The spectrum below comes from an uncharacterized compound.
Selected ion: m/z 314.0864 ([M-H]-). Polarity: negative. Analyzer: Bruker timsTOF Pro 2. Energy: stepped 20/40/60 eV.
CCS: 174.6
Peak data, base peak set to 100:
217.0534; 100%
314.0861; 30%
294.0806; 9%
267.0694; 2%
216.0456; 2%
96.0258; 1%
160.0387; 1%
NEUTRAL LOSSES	FH (hydrogen fluoride) to 294.0806
FORMULA	C15H11F2N5O
SMILES	c1(C(=O)Nc2nnc(Cc3ccc(F)cc3)[nH]2)ccncc1F
